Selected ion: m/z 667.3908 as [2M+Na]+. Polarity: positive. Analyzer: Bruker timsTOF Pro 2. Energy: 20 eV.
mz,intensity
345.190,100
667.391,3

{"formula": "C16H26N4O3", "fragments": "345.190 C16H26N4NaO3+"}
